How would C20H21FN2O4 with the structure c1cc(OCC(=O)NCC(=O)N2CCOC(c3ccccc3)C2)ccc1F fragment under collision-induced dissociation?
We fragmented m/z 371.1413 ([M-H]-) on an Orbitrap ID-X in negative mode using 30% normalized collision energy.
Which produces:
strong (>30%): 111.0245
medium (5-30%): 119.0496 [C8H7O-] 168.0458 226.0513 152.0511 114.0194 [C4H4NO3-]
